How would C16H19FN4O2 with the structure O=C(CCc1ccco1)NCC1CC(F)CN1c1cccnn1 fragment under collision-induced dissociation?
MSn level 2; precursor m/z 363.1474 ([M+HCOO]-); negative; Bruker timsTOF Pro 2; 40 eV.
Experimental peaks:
95.049  100 <C6H7O->
138.055  8 <C7H8NO2->
146.072  8 <C8H8N3->
93.034  4 <C6H5O->
175.094  3
131.048  3
298.139  2
120.056  2 <C6H6N3->
Ion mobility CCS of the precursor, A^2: 196.6
